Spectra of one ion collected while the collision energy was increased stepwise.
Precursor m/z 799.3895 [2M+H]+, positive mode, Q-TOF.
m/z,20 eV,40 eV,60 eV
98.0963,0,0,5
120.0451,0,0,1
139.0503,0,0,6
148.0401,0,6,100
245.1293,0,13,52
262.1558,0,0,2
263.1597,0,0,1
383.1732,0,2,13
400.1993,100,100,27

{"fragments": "245.1293 C14H17N2O2+, 148.0401 C8H6NO2+", "formula": "C20H25N5O4", "smiles": "CCOc1cc(C(=O)NC2CCN(C(=O)c3ccc(C(N)=O)cc3)CC2C)n[nH]1"}
